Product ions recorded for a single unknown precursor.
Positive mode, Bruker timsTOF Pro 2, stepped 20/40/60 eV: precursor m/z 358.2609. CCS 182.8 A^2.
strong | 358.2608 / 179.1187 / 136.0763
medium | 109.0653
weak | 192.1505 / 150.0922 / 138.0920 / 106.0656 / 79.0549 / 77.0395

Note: [M+H]+ assumed; M = 358.2609 - 1.0073 = 357.2536 Da.
How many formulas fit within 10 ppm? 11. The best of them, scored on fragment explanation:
C17H32FN5O2 -1.1 ppm, 100%
C20H31N5O +2.1 ppm, 100%
C18H36N3O2P -2.5 ppm, 100%
C17H35N5OS -7.3 ppm, 100%
Coverage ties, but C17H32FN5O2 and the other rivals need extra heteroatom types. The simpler C20H31N5O is right (+2.1 ppm; RDBE 8).
Fragment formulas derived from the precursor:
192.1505 C11H18N3+, loss of C9H14N2O
179.1187 C10H15N2O+, loss of C10H17N3
136.0763 C8H10NO+, loss of C12H22N4
The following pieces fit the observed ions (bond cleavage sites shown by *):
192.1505 *CC1CCCN(C)C1c1ccnn1C
179.1187 *CN(C)Cc1cc(OC)cc(C)n1
136.0763 *Cc1cc(OC)cc(C)n1
The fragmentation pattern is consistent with COc1cc(C)nc(CN(C)CC2CCCN(C)C2c2ccnn2C)c1, formula C20H31N5O.
